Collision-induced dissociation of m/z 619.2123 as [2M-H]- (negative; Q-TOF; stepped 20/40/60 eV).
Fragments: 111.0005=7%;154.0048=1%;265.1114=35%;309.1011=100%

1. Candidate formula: C15H19ClN2O3
2. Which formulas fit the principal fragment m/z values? 309.1011 C15H18ClN2O3-; 265.1114 C14H18ClN2O-; 111.0005 C6H4Cl-
3. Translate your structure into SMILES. CC(C(=O)O)N1CCCN(C(=O)c2ccc(Cl)cc2)CC1
